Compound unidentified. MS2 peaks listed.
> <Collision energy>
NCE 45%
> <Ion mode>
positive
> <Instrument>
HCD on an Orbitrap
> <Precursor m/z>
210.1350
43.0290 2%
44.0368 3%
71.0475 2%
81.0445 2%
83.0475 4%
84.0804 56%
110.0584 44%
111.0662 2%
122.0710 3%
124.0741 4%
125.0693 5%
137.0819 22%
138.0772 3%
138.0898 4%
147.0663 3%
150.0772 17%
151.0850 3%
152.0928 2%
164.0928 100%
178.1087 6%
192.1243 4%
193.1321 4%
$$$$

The [M+H]+ assignment implies a neutral mass of 210.1350 - 1.0073 = 209.1277 Da.
Single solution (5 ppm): C9H15N5O, +0.3 ppm, RDBE 5.
Working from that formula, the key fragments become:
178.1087 C8H12N5+, loss of CH4O
164.0928 C7H10N5+, loss of C2H6O
150.0772 C6H8N5+, loss of C3H8O
137.0819 C6H9N4+, loss of C3H7NO
125.0693 C4H7N5+, loss of C5H9O
110.0584 C4H6N4+, loss of C5H10NO
84.0804 C5H10N+, loss of C4H6N4O; tetrahydropyridinium (piperidine type)
This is minoxidil (C9H15N5O): N=c1nc(N2CCCCC2)cc(N)n1O
